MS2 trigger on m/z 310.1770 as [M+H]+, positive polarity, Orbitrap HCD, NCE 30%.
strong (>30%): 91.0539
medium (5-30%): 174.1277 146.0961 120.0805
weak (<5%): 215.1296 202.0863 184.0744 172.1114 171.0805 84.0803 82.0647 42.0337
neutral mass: 309.1702
precursor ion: C16H20N7+
fragments: 174.1277 C12H16N+, 146.0961 C10H12N+, 120.0805 C8H10N+, 91.0539 C7H7+, 84.0803 C5H10N+, 82.0647 C5H8N+
diagnostic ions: 91.0539 = benzyl/tropylium, 84.0803 = tetrahydropyridinium (piperidine type)
formula: C16H19N7
rdbe: 11
groups: tertiary amine, aniline nitrogen, benzene ring, piperidine
smiles: c1ccc(CN2CCC(Nc3ccc4nnnn4n3)CC2)cc1
name: N-(1-benzylpiperidin-4-yl)tetrazolo[1,5-b]pyridazin-6-amine
